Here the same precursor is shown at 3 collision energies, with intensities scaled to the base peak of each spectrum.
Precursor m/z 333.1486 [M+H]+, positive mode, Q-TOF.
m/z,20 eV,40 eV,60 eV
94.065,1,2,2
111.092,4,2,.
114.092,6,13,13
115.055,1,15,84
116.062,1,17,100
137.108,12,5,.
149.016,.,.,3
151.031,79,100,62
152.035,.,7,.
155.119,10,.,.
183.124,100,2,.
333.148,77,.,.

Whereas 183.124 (C8H15N4O+) is the most intense fragment under gentle conditions, 116.062 (C9H8+) prevails under harsh ones.
Which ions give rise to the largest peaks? 183.124 C8H15N4O+; 151.031 C9H8Cl+; 116.062 C9H8+; 115.055 C9H7+; 114.092 C6H12NO+
Provide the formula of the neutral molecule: C17H21ClN4O
Deduced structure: C1CC(O)CCN1Cc1cn(C2CCc3cc(Cl)ccc32)nn1
